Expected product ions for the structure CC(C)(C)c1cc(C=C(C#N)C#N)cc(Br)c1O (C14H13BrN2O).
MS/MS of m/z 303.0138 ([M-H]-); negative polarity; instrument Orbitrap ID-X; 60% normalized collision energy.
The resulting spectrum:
78.918 = 100%; 165.045 = 18%; 179.061 = 45%; 180.069 = 48%; 193.040 = 14%; 207.056 = 35%; 208.064 = 14%; 209.071 = 21%
